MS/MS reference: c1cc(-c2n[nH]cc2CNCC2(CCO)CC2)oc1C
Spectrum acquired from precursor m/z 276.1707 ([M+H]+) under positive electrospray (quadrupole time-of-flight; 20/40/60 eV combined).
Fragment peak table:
77.0388|0.035 = C6H5+
79.0544|0.041 = C6H7+
81.0703|0.022 = C6H9+
89.0388|0.022
106.0655|0.100
116.0499|0.056
116.1073|0.047 = C6H14NO+
118.0530|0.051 = C7H6N2+
119.0605|0.039 = C7H7N2+
132.0577|0.047 = C7H6N3+
133.0766|0.160 = C8H9N2+
161.0721|1.000 = C9H9N2O+
276.1713|0.025 = C15H22N3O2+
